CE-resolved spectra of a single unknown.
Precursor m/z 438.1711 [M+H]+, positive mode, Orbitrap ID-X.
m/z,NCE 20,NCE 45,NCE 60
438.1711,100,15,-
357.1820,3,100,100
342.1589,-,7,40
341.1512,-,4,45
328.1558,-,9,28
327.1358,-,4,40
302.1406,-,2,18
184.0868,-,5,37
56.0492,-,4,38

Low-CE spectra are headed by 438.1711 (C21H24N7O2S+); high-CE spectra are headed by 357.1820 (C21H21N6+).
- Formula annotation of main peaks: 357.1820 C21H21N6+; 342.1589 C20H18N6+; 341.1512 C20H17N6+; 328.1558 C20H18N5+; 184.0868 C11H10N3+
- Provide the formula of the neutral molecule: C21H23N7O2S
- Putative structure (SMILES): Cc1ccc(Nc2nccc(N(C)c3ccc4c(C)n(C)nc4c3)n2)cc1S(N)(=O)=O
- Identify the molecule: Pazopanib
